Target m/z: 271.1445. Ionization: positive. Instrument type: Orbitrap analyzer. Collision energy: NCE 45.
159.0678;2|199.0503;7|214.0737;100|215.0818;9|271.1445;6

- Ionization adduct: [M+H]+
- Molecular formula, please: C16H18N2O2
- For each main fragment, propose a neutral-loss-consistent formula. 215.0818 C12H11N2O2+; 214.0737 C12H10N2O2+; 199.0503 C11H7N2O2+
- Determine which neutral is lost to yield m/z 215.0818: C4H8
- What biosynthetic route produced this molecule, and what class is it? Alkaloids > Anthranilic acid alkaloids > Acridone alkaloids
- Output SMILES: CCC(C)C1NC(=O)c2c1n(C)c1ccccc1c2=O
- Common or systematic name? Quinolactacin A
- Genus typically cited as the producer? Penicillium
